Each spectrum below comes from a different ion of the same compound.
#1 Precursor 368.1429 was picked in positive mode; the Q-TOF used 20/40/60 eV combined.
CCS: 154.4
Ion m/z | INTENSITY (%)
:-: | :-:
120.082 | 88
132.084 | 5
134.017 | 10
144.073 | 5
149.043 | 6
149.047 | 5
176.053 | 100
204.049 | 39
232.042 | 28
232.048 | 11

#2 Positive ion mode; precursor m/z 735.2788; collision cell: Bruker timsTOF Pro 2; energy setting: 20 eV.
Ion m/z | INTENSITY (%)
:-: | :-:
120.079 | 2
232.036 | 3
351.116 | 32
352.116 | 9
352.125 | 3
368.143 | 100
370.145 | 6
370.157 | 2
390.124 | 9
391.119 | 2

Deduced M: 367.1356 from 368.1429 as [M+H]+; 367.1358 from 735.2788 as [2M+H]+.
What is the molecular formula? C20H21N3O2S
Can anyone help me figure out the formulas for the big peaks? from the [2M+H]+ precursor, 368.143 C20H22N3O2S+, 351.116 C20H19N2O2S+
What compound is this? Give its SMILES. c1ccccc1-c1c(C)sc(=O)n1CC(=O)N(C)c1ccc(CN)cc1
